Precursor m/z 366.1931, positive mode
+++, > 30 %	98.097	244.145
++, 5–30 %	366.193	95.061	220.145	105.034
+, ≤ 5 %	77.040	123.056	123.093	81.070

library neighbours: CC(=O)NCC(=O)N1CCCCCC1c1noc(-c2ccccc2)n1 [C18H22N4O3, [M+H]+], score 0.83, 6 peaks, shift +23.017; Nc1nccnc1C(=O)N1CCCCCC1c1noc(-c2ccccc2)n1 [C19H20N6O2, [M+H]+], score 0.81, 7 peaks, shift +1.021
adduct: [M+H]+
candidate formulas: C20H23N5O2 (+1.8 ppm), C13H28FN7S2 (+7.3 ppm), C11H26F3N5O5 (-7.6 ppm), C13H28N5O5P (+8.3 ppm); 41 CHNOPSFCl formulas within 10 ppm
formula: C20H23N5O2
fragments: 244.145 C14H18N3O+; 220.145 C12H18N3O+; 105.034 C7H5O+; 98.097 C6H12N+; 95.061 C5H7N2+
smiles: Cn1cc(CC(=O)N2CCCCCC2c2noc(-c3ccccc3)n2)cn1
instrument: Bruker timsTOF Pro 2
collision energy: stepped 20/40/60 eV
ccs: 198.5
